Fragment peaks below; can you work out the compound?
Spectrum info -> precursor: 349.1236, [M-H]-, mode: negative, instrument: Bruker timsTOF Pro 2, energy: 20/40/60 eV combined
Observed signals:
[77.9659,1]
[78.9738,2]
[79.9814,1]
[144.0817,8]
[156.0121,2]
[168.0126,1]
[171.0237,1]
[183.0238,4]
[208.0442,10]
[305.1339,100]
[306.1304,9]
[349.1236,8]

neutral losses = CO2 (carbon dioxide) to 305.1339
formula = C17H22N2O4S
rdbe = 8
smiles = NS(=O)(=O)c1ccc(N2CCCC3(CC=CCC3)C2)c(C(=O)O)c1
name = 2-{2-azaspiro[5.5]undec-8-en-2-yl}-5-sulfamoylbenzoic acid
